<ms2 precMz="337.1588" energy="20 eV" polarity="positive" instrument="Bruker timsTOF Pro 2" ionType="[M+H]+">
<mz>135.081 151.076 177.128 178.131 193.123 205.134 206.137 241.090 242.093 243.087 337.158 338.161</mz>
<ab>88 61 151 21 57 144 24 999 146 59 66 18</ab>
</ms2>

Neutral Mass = 336.1508
Candidate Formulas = C17H24N2O3S (+2.3 ppm), C13H24N2O8 (-5.2 ppm), C12H24F4N2O2S (+6.1 ppm), C12H22F2N6OS (-8.5 ppm), C14H26Cl2N4O (+9.4 ppm); 51 CHNOPSFCl formulas within 10 ppm
Formula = C17H24N2O3S
Rdbe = 7
Smiles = CCCOc1ccc(S(=O)(=O)n2nc(C)cc2C)cc1C(C)C
